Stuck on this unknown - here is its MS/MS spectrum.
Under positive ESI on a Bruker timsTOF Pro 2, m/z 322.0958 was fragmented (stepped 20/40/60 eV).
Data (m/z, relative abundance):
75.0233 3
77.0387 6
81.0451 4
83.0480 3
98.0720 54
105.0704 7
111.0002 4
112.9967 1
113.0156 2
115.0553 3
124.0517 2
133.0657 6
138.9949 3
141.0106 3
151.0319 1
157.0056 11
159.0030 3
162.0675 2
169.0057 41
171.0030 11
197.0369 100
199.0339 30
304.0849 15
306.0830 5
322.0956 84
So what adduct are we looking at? [M+H]+
Formula, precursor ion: C15H17ClN3O3+
Main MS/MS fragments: 197.0369 C10H10ClO2+, 169.0057 C8H6ClO2+, 98.0720 C4H8N3+
Diagnostic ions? 77.0387 = phenyl
Neutral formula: C15H16ClN3O3
Deduced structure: Cn1ccc(NC(=O)Cc2cc(Cl)c3c(c2)OCCCO3)n1
